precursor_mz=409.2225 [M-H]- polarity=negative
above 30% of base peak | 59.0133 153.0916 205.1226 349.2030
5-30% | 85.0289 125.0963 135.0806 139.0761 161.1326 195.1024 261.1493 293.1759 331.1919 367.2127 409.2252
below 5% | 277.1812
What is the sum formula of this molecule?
C22H34O7
Annotate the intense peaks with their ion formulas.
205.1226 C13H17O2-, 153.0916 C9H13O2-, 59.0133 C2H3O2-
Chemical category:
Lipids and lipid-like molecules > Prenol lipids
Biosynthetic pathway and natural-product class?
Terpenoids > Diterpenoids
Anyone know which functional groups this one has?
ester; ketone; alcohol
Translate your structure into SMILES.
C=CC1(C)CC(=O)C2(O)C(C)(O1)C(O)C(OC(C)=O)C1C(C)(C)CCC(O)C12C
Which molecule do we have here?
Isoforskolin
Which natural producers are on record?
Excoecaria cochinchinensis
Instrument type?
Orbitrap ID-X
Which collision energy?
NCE 20/30/60 merged
